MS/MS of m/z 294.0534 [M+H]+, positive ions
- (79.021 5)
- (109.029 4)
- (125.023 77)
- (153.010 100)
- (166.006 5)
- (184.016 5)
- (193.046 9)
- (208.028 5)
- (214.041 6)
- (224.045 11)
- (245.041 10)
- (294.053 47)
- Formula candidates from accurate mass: C13H4FN7O (0.0 ppm), C6H14Cl2FN5O3 (+1.2 ppm), C14H12ClNO4 (+2.2 ppm), C18H6F3N (+3.0 ppm); 25 CHNOPSFCl formulas within 5 ppm
- Candidate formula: C14H12ClNO4
- double_bond_equivalents: 9
- SMILES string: Cc1cc(Cl)ccc1C(=O)NCc1ccc(C(=O)O)o1
- Compound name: 5-{[(4-chloro-2-methylphenyl)formamido]methyl}furan-2-carboxylic acid
- Instrument: Orbitrap ID-X
- Collision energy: NCE 20
